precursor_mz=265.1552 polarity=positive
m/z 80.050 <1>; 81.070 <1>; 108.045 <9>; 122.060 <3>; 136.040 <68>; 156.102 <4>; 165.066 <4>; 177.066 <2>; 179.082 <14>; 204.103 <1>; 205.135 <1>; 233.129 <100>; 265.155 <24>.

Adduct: [M+H]+
Formula: C14H20N2O3
Fragments: 233.129 C13H17N2O2+, 179.082 C9H11N2O2+, 165.066 C8H9N2O2+, 156.102 C8H14NO2+, 136.040 C7H6NO2+, 122.060 C7H8NO+, 108.045 C6H6NO+
Groups: amide; methoxy
Smiles: COC1CCCN(C(=O)c2ocnc2C2CC2)CC1
Name: 1-(4-cyclopropyl-1,3-oxazole-5-carbonyl)-4-methoxyazepane
Instrument: Bruker timsTOF Pro 2
Collision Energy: 20 eV
Ccs: 155.8
